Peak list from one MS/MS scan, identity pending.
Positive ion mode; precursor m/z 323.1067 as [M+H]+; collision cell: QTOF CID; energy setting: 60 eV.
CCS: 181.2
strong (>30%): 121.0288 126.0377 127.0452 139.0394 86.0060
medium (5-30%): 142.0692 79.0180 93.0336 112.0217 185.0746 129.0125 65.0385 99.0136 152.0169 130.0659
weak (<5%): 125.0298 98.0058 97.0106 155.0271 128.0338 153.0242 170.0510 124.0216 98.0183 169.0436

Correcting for [M+H]+, the parent compound comes out at 323.1067 - 1.0073 = 322.0994 Da.
71 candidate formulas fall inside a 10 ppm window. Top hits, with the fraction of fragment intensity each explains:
C12H19FN2O5S -1.4 ppm, 99%
C15H18N2O4S +2.2 ppm, 100%
C10H19ClN6O2S +4.8 ppm, 99%
C9H19N6O3PS +5.4 ppm, 100%
C13H15FN6OS -5.5 ppm, 99%
Parsimony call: C15H18N2O4S (+2.2 ppm, RDBE 8) beats C9H19N6O3PS, which covers the fragments equally but needs more heteroatom kinds.
Reading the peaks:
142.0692 C7H12NS+, loss of C8H7NO4
139.0394 C7H7O3+, loss of C8H12N2OS
127.0452 C6H9NS+, loss of C9H10NO4
126.0377 C6H8NS+, loss of C9H11NO4
121.0288 C7H5O2+, loss of C8H14N2O2S
86.0060 C3H4NS+, loss of C12H15NO4
79.0180 C5H3O+, loss of C10H16N2O3S
So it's Cc1oc(CNC(=O)c2scnc2C(C)(C)C)cc1C(=O)O, which fits C15H18N2O4S.
